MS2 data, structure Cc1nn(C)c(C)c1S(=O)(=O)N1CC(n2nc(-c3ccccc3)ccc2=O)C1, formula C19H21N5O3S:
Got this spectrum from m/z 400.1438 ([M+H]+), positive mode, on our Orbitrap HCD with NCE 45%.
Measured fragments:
56.0494 : 16% [C3H6N+], 123.0916 : 26%, 136.0995 : 14%,
149.1073 : 8%, 173.0380 : 100% [C6H9N2O2S+], 173.0711 : 9% [C10H9N2O+],
199.0866 : 11% [C12H11N2O+], 320.1870 : 15%
